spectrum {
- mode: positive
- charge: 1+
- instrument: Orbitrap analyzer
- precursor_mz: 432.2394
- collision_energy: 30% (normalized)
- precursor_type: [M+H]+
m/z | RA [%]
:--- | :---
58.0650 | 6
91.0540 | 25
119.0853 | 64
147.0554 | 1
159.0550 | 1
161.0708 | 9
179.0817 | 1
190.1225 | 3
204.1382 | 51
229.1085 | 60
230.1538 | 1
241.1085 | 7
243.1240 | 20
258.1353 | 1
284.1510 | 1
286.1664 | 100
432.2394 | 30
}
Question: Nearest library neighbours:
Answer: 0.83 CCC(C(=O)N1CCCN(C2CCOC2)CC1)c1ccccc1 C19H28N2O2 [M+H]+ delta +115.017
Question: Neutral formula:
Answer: C25H29N5O2
Question: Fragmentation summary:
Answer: 286.1664 C15H20N5O+, 229.1085 C12H13N4O+, 119.0853 C9H11+
Question: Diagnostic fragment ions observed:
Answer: 91.0540 = benzyl/tropylium
Question: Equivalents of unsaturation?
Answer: 14
Question: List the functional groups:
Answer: amide, benzene ring, pyridine
Question: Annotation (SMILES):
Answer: CCC(C(=O)N1CCCN(c2ncccc2-c2nc(C3CC3)no2)CC1)c1ccccc1
Question: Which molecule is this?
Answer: 1-{4-[3-(3-CYCLOPROPYL-1,2,4-OXADIAZOL-5-YL)PYRIDIN-2-YL]-1,4-DIAZEPAN-1-YL}-2-PHENYLBUTAN-1-ONE
